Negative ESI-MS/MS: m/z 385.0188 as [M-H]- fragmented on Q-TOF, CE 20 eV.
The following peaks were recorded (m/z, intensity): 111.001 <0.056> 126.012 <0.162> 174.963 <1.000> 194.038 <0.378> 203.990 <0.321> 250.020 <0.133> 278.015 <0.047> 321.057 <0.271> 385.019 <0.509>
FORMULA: C16H16Cl2N2O3S
SMILES: CN(CC(=O)NCc1ccc(Cl)cc1)S(=O)(=O)c1ccc(Cl)cc1
